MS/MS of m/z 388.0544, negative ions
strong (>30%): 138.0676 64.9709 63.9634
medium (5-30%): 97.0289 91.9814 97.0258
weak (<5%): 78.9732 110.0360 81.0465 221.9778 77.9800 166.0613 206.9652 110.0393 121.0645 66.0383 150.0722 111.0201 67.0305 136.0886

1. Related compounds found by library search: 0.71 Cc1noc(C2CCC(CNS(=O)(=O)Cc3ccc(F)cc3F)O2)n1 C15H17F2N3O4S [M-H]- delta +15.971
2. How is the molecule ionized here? [M-H]-
3. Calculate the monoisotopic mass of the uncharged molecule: 389.0612
4. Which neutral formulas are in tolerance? C15H17ClFN3O4S (+1.1 ppm), C9H17F5N3O4PS (+4.9 ppm), C18H13F2N3O3S (-7.4 ppm), C12H21ClFN3O4S2 (-7.5 ppm); 186 CHNOPSFCl formulas within 10 ppm
5. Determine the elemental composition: C15H17ClFN3O4S
6. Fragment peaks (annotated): 138.0676 C6H8N3O-; 64.9709 HO2S-; 63.9634 O2S-
7. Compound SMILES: c1cc(F)c(Cl)cc1CS(=O)(=O)NCC1CCC(c2nc(C)no2)O1
8. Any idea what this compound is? 1-(3-chloro-4-fluorophenyl)-N-{[(2R,5S)-5-(3-methyl-1,2,4-oxadiazol-5-yl)oxolan-2-yl]methyl}methanesulfonamide
9. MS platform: Bruker timsTOF Pro 2
10. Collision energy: 60 eV
11. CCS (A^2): 186.6
